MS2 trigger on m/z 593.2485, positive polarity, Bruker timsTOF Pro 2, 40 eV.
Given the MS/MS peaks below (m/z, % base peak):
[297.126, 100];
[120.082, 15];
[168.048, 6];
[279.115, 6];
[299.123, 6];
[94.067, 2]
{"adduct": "[2M+H]+", "formula": "C14H20N2O3S", "fragments": "297.126 C14H21N2O3S+, 279.115 C14H19N2O2S+, 168.048 C8H10NOS+, 120.082 C8H10N+", "smiles": "CN(C)c1cccc(S(=O)(=O)N2CC(O)(C3CC3)C2)c1"}
